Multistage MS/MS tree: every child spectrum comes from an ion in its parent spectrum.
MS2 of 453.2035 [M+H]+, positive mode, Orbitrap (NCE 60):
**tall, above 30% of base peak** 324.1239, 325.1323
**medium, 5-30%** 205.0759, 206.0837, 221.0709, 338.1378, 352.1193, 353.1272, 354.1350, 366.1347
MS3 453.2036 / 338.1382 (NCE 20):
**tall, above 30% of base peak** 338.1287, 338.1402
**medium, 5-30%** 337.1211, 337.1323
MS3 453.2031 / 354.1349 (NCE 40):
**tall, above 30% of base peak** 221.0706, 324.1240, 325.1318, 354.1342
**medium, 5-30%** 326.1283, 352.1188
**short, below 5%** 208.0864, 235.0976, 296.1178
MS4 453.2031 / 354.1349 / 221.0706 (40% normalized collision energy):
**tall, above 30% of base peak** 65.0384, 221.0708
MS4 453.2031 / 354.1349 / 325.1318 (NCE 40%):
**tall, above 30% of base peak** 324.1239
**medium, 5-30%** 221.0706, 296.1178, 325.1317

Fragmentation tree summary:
C26H25N6O2+, minus C5H9NO2 gives C21H16N5+
C26H25N6O2+, minus C5H9NO gives C21H16N5O+, minus C7H7N3 gives C14H9N2O+
C26H25N6O2+, minus C5H9NO gives C21H16N5O+, minus CHO gives C20H15N5+
FORMULA: C26H24N6O2
CLASS: Organoheterocyclic compounds > Diazanaphthalenes > Benzodiazines
SMILES: CC(C)NC(=O)COc1cccc(-c2nc(Nc3ccc4[nH]ncc4c3)c3ccccc3n2)c1
